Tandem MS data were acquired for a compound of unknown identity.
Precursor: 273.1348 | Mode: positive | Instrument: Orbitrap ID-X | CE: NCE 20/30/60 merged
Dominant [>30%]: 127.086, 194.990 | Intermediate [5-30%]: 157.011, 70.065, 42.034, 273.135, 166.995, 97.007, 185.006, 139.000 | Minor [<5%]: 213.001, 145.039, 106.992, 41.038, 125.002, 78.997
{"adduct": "[M+H]+", "fragments": "145.039 C8H5N2O+; 127.086 C6H11N2O+; 70.065 C4H8N+; 42.034 C2H4N+", "formula": "C14H16N4O2", "smiles": "CC1CN(c2nc(-c3ccccc3)no2)CC(=O)N1C"}
